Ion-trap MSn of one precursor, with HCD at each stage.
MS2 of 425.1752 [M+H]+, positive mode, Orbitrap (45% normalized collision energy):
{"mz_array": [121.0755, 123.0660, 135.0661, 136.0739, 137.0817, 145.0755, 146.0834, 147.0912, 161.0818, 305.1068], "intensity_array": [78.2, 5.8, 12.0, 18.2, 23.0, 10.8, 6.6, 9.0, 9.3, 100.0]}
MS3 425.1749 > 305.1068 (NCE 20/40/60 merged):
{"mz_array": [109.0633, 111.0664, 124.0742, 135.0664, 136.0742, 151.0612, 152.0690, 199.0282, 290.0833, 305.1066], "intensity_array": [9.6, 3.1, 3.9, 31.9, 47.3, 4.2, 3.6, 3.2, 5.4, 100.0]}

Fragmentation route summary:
C21H25N6O2S+ -(C7H8N2)-> C14H17N4O2S+
1. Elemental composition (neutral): C21H24N6O2S
2. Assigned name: 5-(4-ETHYLBENZENESULFONYL)-2-[4-(PYRIDIN-2-YL)PIPERAZIN-1-YL]PYRIMIDIN-4-AMINE
3. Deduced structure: CCc1ccc(S(=O)(=O)c2cnc(N3CCN(c4ccccn4)CC3)nc2N)cc1
